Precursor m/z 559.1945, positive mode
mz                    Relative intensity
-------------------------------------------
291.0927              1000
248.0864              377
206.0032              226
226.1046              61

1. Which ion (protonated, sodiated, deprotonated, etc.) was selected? [2M+Na]+
2. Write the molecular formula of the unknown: C13H14F2N2O2
3. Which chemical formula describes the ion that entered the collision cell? C26H28F4N4NaO4+
4. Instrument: Bruker timsTOF Pro 2
5. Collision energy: 20/40/60 eV combined
6. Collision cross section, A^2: 228.6
